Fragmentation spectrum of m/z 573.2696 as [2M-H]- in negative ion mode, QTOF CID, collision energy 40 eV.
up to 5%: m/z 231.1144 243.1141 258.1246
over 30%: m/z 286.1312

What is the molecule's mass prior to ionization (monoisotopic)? 287.1382. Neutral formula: C14H17N5O2. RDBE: 9. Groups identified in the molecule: amide, benzene ring. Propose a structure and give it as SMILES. CC1CCC(C(=O)Nc2cccc(Cc3nn[nH]n3)c2)O1.
